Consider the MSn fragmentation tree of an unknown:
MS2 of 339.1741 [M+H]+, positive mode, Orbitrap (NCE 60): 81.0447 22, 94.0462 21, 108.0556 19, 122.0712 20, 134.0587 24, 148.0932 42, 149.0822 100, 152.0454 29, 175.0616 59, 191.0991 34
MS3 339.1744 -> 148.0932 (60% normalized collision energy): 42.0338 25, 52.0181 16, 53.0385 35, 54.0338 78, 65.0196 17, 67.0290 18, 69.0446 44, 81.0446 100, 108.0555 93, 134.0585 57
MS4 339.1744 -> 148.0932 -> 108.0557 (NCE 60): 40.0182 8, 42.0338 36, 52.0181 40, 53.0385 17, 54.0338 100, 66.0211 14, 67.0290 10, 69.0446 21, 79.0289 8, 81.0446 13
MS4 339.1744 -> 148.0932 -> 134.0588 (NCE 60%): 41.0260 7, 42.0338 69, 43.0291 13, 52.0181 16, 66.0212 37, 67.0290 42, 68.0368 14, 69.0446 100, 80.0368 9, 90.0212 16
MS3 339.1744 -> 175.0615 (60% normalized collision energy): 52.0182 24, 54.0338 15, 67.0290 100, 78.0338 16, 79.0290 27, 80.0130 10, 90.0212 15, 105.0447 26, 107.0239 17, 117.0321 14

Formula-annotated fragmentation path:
C15H21F2N6O+ -(C8H9N5O)-> C7H12F2N+
C15H21F2N6O+ -(C7H14F2N2)-> C8H7N4O+
FORMULA: C15H20F2N6O
SMILES: Cc1cc2nccc(NC(=O)NC3CCN(CC(F)F)CC3)n2n1
